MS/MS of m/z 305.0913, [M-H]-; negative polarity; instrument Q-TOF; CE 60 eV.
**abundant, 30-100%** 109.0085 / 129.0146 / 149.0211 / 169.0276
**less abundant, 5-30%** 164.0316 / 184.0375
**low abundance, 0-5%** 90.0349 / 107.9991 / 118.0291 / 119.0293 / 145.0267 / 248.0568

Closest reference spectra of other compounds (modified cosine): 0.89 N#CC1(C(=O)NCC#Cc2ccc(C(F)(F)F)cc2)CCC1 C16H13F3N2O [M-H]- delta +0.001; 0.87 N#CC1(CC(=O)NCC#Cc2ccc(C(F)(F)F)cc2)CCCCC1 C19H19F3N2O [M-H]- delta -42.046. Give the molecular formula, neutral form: C16H13F3N2O. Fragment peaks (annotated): 169.0276 C9H4F3-, 149.0211 C9H3F2-, 145.0267 C7H4F3-, 129.0146 C9H2F-, 109.0085 C9H-. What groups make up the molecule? amide; nitrile; benzene ring; trifluoromethyl; alkyne. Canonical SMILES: N#CC1(CC(=O)NCC#Cc2ccc(C(F)(F)F)cc2)CC1.
